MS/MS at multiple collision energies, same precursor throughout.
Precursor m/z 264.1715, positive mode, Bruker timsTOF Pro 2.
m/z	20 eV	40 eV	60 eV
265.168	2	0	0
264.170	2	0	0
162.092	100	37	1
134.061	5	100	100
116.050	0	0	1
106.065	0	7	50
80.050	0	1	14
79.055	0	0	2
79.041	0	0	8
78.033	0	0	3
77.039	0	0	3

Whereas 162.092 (C10H12NO+) is the most intense fragment under gentle conditions, 134.061 (C8H8NO+) prevails under harsh ones.
- Adduct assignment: [M+H]+
- Which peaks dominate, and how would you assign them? 162.092 C10H12NO+; 134.061 C8H8NO+; 106.065 C7H8N+; 80.050 C5H6N+
- Proposed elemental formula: C14H21N3O2
- What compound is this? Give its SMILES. CCC(N)C(=O)NC1CCCOC1c1ccncc1
- Exam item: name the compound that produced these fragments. (2S)-2-amino-N-[(2R,3S)-2-(pyridin-4-yl)oxan-3-yl]butanamide
